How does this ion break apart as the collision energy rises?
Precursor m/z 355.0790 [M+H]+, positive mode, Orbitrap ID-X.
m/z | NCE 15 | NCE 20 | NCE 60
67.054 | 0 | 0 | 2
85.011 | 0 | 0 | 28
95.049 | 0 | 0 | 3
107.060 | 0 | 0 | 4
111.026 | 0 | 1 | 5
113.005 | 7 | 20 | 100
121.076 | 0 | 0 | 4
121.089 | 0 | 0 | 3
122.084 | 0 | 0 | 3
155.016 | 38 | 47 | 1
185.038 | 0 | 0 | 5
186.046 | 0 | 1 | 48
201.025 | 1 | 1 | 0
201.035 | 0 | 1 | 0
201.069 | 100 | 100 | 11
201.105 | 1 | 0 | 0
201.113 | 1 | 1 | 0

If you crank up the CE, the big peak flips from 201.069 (C8H13N2O2S+) to 113.005 (C5H5OS+).
Fragmentation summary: 201.069 C8H13N2O2S+; 186.046 C7H10N2O2S+; 155.016 C7H7O2S+; 113.005 C5H5OS+; 85.011 C4H5S+
Candidate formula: C15H18N2O4S2
Output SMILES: CN(C)c1cccc(S(=O)(=O)NC(CC(=O)O)c2cccs2)c1
